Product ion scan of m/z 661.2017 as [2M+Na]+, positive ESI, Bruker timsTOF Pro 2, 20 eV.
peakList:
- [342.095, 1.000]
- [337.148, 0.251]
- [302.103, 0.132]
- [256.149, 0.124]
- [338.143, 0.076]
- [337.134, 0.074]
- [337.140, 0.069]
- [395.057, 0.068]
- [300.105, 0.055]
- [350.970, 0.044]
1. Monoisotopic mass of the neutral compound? 319.1054
2. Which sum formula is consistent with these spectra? C14H19F2NO3S
3. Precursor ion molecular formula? C28H38F4N2NaO6S2+
